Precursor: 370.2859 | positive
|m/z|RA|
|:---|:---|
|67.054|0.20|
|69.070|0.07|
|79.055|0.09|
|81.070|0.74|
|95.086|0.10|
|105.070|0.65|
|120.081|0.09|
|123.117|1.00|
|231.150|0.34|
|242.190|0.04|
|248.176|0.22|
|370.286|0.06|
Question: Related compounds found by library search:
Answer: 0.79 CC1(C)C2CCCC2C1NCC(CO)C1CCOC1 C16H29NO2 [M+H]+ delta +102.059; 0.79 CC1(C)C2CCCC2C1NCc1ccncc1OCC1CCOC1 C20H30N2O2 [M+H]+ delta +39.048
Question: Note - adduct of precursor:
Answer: [M+H]+
Question: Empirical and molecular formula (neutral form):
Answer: C23H35N3O
Question: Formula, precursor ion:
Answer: C23H36N3O+
Question: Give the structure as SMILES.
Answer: CC1(C)C2CCCC2C1NCc1cccc(CN2CCCC(C(N)=O)C2)c1
Question: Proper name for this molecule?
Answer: rac-1-{[3-({[(1R,5S)-7,7-dimethylbicyclo[3.2.0]heptan-6-yl]amino}methyl)phenyl]methyl}piperidine-3-carboxamide
Question: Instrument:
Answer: Bruker timsTOF Pro 2
Question: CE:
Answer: 40 eV
Question: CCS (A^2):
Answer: 191.2
